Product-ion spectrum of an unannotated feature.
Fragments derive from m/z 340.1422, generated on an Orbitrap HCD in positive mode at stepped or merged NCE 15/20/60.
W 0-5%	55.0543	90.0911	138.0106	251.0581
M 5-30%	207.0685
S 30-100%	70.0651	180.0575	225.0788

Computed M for [M+H]+: 340.1422 - 1.0073 = 339.1349
Elemental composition C16H22ClN3O3 (-0.1 ppm, RDBE 7), picked from 22 formulas within 5 ppm.
Subformula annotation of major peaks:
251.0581 C12H12ClN2O2+, loss of C4H11NO
225.0788 C11H14ClN2O+, loss of C5H9NO2
207.0685 C11H12ClN2+, loss of C5H11NO3
180.0575 C10H11ClN+, loss of C6H12N2O3
138.0106 C7H5ClN+, loss of C9H18N2O3
70.0651 C4H8N+, loss of C12H15ClN2O3
55.0543 C4H7+, loss of C12H16ClN3O3
Bond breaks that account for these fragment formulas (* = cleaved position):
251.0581 *C(=O)NC1CCCN(c2ccccc2Cl)C1=O
225.0788 *NC1CCCN(c2ccccc2Cl)C1=O
138.0106 *CN(*)c1ccccc1Cl
70.0651 *CC(CC)N*
The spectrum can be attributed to 1-[1-(2-chlorophenyl)-2-oxopiperidin-3-yl]-3-[(2R)-1-hydroxybutan-2-yl]urea, C16H22ClN3O3, N1(c2ccccc2Cl)CCCC(NC(=O)NC(CC)CO)C1=O.
